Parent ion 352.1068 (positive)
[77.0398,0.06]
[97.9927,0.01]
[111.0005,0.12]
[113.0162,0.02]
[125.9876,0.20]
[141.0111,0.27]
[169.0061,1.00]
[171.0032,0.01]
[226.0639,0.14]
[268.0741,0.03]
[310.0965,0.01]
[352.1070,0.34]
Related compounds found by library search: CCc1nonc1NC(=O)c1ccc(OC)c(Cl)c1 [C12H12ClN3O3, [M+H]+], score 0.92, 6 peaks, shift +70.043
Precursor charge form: [M+H]+
Chemical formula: C16H18ClN3O4
Major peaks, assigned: 268.0741 C13H15ClNO3+; 226.0639 C11H13ClNO2+; 169.0061 C8H6ClO2+; 141.0111 C7H6ClO+; 111.0005 C6H4Cl+; 77.0398 C6H5+
What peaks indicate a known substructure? 77.0398 = phenyl
Can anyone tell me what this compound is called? (2R,6R)-4-(3-chloro-5-methoxybenzoyl)-2-methyl-6-(5-methyl-1,3,4-oxadiazol-2-yl)morpholine
Proposed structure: COc1cc(Cl)cc(C(=O)N2CC(C)OC(c3nnc(C)o3)C2)c1
MS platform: Bruker timsTOF Pro 2
Which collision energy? stepped 20/40/60 eV
CCS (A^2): 181.6
